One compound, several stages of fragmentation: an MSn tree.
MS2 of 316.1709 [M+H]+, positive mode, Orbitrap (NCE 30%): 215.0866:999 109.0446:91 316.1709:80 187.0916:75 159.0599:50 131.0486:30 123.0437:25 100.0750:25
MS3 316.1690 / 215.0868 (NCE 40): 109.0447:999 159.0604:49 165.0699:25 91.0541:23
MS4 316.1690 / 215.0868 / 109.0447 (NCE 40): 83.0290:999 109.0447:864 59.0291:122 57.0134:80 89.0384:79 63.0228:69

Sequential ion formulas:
C19H23FNO2+, minus C5H11NO gives C14H12FO+, minus C7H6O gives C7H6F+
1. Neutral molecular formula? C19H22FNO2
2. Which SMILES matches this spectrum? Fc1ccccc1COc1cccc(CNCC2CCCO2)c1
